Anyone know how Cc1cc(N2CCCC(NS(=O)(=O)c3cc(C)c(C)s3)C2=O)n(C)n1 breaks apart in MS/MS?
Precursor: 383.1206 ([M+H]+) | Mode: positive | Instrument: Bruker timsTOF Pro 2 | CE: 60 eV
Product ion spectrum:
{"peak_mz": [95.061,96.068,99.026,109.076,110.072,111.083,113.071,122.072,123.092,124.087,127.021,136.088,138.067,164.119,179.130],
 "i": [8,7,7,6,10,6,9,7,14,100,9,8,8,9,7]}
Collision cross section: 191.8
